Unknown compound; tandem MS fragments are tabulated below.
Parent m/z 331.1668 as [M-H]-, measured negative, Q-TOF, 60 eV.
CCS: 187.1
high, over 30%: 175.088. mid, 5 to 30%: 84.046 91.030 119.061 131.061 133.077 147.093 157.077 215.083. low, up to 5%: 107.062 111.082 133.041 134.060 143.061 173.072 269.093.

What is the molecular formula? C18H24N2O4. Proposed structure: CCC(CC)(CC(=O)Nc1cccc(N2CCCC2=O)c1)C(=O)O.
